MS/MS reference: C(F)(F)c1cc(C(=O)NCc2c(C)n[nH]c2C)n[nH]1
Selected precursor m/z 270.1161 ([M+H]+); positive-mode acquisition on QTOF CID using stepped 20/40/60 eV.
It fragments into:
strong (>30%): 109.0768
medium (5-30%): 97.0766 [C5H9N2+] 145.0214 [C5H3F2N2O+] 270.1167 [C11H14F2N5O+]
weak (<5%): 97.0089 125.0149 [C5H2FN2O+]
CCS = 165.0
